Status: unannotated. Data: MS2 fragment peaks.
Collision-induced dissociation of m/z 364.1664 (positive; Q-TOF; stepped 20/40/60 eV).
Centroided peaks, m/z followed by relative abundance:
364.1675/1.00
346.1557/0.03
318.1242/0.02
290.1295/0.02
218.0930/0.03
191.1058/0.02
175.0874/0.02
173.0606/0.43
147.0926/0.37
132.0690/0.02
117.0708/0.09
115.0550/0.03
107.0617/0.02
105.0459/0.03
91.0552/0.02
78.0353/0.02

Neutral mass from [M+H]+: 364.1664 - 1.0073 = 363.1591 Da.
Mass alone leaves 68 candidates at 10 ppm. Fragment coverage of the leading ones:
C21H21N3O3 +2.3 ppm, 98%
C11H19F2N9O3 +3.4 ppm, 98%
C15H22N7O2P +5.1 ppm, 100%
Fragment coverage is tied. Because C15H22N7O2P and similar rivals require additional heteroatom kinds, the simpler C21H21N3O3 is chosen (+2.3 ppm; RDBE 13).
Reading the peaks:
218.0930 C11H12N3O2+, loss of C10H10O
173.0606 C11H9O2+, loss of C10H13N3O
147.0926 C9H11N2+, loss of C12H11NO3
117.0708 C9H9+, loss of C12H13N3O3
115.0550 C9H7+, loss of C12H15N3O3
Hence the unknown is Cc1cc2cc(C(=O)NC3CCCN(c4cccnc4)C3=O)oc2cc1C, corresponding to C21H21N3O3.
